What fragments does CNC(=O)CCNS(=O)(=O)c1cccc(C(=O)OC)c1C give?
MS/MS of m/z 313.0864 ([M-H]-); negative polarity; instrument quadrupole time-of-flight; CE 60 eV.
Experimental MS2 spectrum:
peakList <- data.frame(mz = c(63.9629, 72.0456, 77.9651, 78.9734, 79.9803, 105.0581, 132.0442, 134.0369),
  intensity = c(0.23, 0.27, 0.48, 0.27, 0.37, 1.00, 0.19, 0.14))
